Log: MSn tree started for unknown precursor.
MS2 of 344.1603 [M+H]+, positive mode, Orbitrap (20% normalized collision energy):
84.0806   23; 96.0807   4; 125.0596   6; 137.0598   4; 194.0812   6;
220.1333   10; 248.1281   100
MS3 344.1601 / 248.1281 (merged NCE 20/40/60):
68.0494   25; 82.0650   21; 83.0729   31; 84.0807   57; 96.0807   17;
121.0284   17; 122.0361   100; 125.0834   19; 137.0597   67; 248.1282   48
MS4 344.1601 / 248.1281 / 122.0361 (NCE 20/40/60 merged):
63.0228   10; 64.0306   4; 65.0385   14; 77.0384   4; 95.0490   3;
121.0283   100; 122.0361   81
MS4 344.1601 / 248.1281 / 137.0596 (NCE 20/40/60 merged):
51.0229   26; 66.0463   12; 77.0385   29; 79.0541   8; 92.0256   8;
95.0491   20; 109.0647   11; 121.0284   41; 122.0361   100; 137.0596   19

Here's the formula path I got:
C18H22N3O4+, minus C4H4N2O gives C14H18NO3+, minus C7H12NO gives C7H6O2+
C18H22N3O4+, minus C4H4N2O gives C14H18NO3+, minus C6H9NO gives C8H9O2+
{"formula": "C18H21N3O4", "smiles": "COc1ccccc1OCC(=O)N1CCCC(Oc2ncccn2)C1"}
